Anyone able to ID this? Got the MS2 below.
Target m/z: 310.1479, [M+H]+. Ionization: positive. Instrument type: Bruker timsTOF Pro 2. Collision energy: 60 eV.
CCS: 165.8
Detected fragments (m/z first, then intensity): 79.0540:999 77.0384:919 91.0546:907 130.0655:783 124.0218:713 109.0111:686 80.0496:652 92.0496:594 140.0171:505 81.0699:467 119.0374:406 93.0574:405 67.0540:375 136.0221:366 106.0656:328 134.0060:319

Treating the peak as [M+H]+ leaves a neutral of 310.1479 - 1.0073 = 309.1406 Da.
25 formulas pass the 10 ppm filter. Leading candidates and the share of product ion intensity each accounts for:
C16H23NO3S +2.5 ppm, 100%
C14H20FN5S -5.6 ppm, 90%
C10H24N5O2PS +5.8 ppm, 84%
Fragment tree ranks C16H23NO3S first (+2.5 ppm, RDBE 6).
Can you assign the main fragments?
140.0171 C6H6NOS+, loss of C10H18O2
130.0655 C9H8N+, loss of C7H16O3S
124.0218 C6H6NS+, loss of C10H18O3
109.0111 C6H5S+, loss of C10H19NO3
92.0496 C6H6N+, loss of C10H18O3S
91.0546 C7H7+, loss of C9H17NO3S
80.0496 C5H6N+, loss of C11H18O3S
79.0540 C6H7+, loss of C10H17NO3S
77.0384 C6H5+, loss of C10H19NO3S; phenyl
The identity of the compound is CCS(=O)(=O)c1ccccc1N1CCCC2(CCOC2)C1, formula C16H23NO3S.
